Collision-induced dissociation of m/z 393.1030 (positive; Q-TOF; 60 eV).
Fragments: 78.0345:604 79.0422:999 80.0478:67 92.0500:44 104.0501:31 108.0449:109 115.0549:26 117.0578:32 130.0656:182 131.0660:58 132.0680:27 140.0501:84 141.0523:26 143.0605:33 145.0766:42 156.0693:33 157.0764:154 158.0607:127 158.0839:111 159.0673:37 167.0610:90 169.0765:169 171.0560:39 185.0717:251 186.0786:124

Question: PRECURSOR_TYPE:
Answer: [M+H]+
Question: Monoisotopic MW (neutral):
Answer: 392.0943
Question: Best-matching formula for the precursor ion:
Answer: C20H17N4O3S+
Question: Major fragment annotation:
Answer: 185.0717 C11H9N2O+, 169.0765 C11H9N2+, 157.0764 C10H9N2+, 79.0422 C5H5N+, 78.0345 C5H4N+
Question: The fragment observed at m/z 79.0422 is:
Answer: C5H5N+
Question: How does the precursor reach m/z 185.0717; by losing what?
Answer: C9H8N2O2S
Question: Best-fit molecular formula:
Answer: C20H16N4O3S
Question: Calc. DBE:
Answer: 15
Question: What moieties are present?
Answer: aniline nitrogen; sulfonamide; benzene ring; pyridine; pyrazole
Question: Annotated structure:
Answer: O=S(=O)(Nc1ccc(Oc2ccccn2)cc1)c1cnn(-c2ccccc2)c1
